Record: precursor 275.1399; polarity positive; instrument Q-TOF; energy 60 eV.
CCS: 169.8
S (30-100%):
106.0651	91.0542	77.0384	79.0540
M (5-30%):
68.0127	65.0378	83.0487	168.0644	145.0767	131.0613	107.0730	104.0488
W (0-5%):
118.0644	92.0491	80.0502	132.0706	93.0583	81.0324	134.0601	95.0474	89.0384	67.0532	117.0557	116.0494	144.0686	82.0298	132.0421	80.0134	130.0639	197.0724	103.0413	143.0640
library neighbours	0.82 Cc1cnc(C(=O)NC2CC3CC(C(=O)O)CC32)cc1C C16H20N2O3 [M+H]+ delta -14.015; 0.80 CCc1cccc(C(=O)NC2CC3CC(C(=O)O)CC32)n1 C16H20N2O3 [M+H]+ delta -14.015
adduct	[M+H]+
formula	C15H18N2O3
fragments	168.0644 C8H10NO3+; 145.0767 C9H9N2+; 107.0730 C7H9N+; 106.0651 C7H8N+; 91.0542 C7H7+; 79.0540 C6H7+; 77.0384 C6H5+; 68.0127 C3H2NO+
diagnostic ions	77.0384 = phenyl
smiles	Cc1ccc(NC(=O)c2cc(CCC(C)O)on2)cc1
